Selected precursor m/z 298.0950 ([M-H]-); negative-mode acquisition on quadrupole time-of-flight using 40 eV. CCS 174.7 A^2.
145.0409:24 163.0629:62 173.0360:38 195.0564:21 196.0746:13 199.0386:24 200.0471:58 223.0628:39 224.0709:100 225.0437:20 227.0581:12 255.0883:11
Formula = C14H13N5O3
Fragments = 255.0883 C13H11N4O2-, 223.0628 C12H7N4O-, 163.0629 C7H7N4O-, 145.0409 C8H5N2O-
Smiles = COCc1ncc(-c2noc(-c3cccc(O)c3)n2)c(N)n1
